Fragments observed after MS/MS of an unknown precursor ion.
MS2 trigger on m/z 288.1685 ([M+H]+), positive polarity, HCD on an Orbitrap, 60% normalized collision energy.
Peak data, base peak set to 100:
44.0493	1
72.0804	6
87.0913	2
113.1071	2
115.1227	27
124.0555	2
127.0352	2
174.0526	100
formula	C14H20F3N3
smiles	C(F)(F)(F)c1cc(N)ccc1CN1CCN(CC)CC1
